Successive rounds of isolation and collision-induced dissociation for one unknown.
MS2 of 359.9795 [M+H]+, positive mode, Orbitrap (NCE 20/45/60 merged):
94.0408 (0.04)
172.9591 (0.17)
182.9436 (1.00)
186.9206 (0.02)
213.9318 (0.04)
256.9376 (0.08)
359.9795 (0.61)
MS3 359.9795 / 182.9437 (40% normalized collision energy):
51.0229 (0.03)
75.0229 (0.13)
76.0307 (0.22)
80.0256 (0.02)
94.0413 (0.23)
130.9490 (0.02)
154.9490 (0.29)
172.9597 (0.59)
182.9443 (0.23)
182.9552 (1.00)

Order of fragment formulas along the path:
C15H11BrN3OS+, minus C8H7N3S gives C7H4BrO+
{"formula": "C15H10BrN3OS", "smiles": "O=C(Nc1nc(-c2ccccc2)ns1)c1cccc(Br)c1"}
